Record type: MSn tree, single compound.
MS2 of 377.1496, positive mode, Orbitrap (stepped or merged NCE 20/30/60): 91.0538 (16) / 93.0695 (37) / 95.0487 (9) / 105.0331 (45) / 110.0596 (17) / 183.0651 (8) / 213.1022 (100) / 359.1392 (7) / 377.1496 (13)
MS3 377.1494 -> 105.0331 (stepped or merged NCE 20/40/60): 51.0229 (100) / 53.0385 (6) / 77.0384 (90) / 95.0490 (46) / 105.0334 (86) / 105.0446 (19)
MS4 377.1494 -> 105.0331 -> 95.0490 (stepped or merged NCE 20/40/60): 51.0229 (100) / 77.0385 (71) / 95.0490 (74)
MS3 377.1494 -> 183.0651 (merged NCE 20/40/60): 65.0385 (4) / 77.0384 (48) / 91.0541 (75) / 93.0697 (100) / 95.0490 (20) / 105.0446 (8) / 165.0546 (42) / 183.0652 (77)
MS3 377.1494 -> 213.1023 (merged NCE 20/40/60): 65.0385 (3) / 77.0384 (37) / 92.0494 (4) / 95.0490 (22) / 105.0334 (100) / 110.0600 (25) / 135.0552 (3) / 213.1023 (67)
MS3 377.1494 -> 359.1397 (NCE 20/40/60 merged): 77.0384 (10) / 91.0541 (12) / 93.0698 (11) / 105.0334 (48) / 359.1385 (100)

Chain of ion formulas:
C22H21N2O4+ -(C15H16N2O3)-> C7H5O+
C22H21N2O4+ -(C9H8O3)-> C13H13N2O+
C22H21N2O4+ -(H2O)-> C22H19N2O3+
By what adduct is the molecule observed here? [M+H]+
MolecularFormula: C22H20N2O4
Enter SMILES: O=C(Nc1cccc(NC(=O)C2C3CC4OC(=O)C2C4C3)c1)c1ccccc1
